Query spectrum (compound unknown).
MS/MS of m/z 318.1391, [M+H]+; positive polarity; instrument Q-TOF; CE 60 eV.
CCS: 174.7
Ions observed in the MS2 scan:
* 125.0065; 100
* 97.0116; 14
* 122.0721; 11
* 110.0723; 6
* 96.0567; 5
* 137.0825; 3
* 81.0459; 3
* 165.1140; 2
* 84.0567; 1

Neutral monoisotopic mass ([M+H]+): 318.1391 - 1.0073 = 317.1318 Da
Elemental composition C15H19N5OS (+2.5 ppm, RDBE 9), picked from 40 formulas within 10 ppm.
MS2 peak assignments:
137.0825 C6H9N4+, loss of C9H11NOS
125.0065 C6H5OS+, loss of C9H15N5
122.0721 C6H8N3+, loss of C9H12N2OS
110.0723 C5H8N3+, loss of C10H12N2OS
97.0116 C5H5S+, loss of C10H15N5O
96.0567 C4H6N3+, loss of C11H14N2OS
81.0459 C4H5N2+, loss of C11H15N3OS
Fragments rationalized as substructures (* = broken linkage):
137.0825 *N1CCn2c(C)nnc2C1
125.0065 *C(=O)c1ccc(C)s1
122.0721 *CCn1c(C)nnc1C*
97.0116 *c1ccc(C)s1
This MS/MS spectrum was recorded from C1Cn2c(C)nnc2CN1C1CN(C(=O)c2ccc(C)s2)C1, which has the formula C15H19N5OS.
